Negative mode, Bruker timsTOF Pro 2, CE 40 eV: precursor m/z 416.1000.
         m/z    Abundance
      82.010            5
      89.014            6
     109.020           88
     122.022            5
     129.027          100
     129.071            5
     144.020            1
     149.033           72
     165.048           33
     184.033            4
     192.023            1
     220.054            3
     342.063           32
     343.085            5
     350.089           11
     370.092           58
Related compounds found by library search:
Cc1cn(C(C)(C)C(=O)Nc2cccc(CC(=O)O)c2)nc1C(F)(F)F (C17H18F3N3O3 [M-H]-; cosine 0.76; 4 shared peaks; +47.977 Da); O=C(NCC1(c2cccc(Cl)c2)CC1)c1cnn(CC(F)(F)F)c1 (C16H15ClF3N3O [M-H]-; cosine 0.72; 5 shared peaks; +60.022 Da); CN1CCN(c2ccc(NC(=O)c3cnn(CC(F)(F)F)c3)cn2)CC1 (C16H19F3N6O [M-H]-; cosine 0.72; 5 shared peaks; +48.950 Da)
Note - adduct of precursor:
[M+HCOO]-
Formulas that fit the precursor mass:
C11H23FN5O2PS2 (+0.8 ppm), C17H17ClF3N3O (+1.5 ppm), C8H21Cl2F2N7O3 (-8.9 ppm); 118 CHNOPSFCl formulas within 10 ppm
What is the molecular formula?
C17H17ClF3N3O
Which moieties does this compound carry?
amide; benzene ring; pyrazole; trifluoromethyl; aryl chloride
Assigned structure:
O=C(NCC1(c2ccc(Cl)cc2)CCC1)c1cnn(CC(F)(F)F)c1
